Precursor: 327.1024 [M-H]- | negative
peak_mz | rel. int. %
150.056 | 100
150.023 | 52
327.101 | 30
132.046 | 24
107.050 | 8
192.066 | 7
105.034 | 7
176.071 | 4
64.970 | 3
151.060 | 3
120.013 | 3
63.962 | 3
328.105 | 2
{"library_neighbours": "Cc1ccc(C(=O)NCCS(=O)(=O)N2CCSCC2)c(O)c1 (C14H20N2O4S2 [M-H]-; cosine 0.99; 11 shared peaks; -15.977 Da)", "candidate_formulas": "C14H20N2O5S (+1.2 ppm), C15H22ClN2O2P (-3.2 ppm), C11H19ClF2N4O3 (-5.2 ppm); 66 CHNOPSFCl formulas within 10 ppm", "formula": "C14H20N2O5S", "fragments": "150.056 C8H8NO2-, 150.023 C4H8NO3S-, 132.046 C8H6NO-", "groups": "amide; phenol; sulfonamide; benzene ring; morpholine", "smiles": "Cc1ccc(C(=O)NCCS(=O)(=O)N2CCOCC2)c(O)c1", "instrument": "Bruker timsTOF Pro 2", "collision_energy": "stepped 20/40/60 eV", "ccs": "170.9"}
